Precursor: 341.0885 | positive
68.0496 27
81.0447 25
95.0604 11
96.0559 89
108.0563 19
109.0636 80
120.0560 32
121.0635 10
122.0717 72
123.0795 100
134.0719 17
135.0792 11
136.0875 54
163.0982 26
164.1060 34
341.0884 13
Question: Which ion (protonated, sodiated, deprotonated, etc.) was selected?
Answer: [M+H]+
Question: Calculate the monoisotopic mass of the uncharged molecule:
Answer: 340.0806
Question: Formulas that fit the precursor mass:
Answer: C14H14F2N4O2S (+2.0 ppm), C10H19F3O7S (+2.5 ppm), C11H13ClF4N6 (-4.2 ppm), C17H19ClFO2P (+5.0 ppm), C11H10F2N8O3 (-9.3 ppm); 102 CHNOPSFCl formulas within 10 ppm
Question: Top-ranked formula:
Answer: C14H14F2N4O2S
Question: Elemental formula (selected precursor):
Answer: C14H15F2N4O2S+
Question: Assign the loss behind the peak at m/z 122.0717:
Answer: C8H7F2NO2S
Question: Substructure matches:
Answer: sulfonamide; benzene ring; piperazine; aryl fluoride
Question: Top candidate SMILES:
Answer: O=S(=O)(c1cc(F)cc(F)c1)N1CCN(c2cnccn2)CC1
Question: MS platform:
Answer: Bruker timsTOF Pro 2
Question: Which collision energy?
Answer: 40 eV
Question: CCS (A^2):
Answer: 174.4
